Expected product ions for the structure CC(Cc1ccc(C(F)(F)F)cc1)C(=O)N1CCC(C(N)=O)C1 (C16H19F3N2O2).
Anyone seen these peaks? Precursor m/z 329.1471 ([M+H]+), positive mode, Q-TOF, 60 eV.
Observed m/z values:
strong (>30%): 159.042 [C8H6F3+]
medium (5-30%): 109.046 98.061 [C5H8NO+]
weak (<5%): 139.036 119.030 86.061 [C4H8NO+]
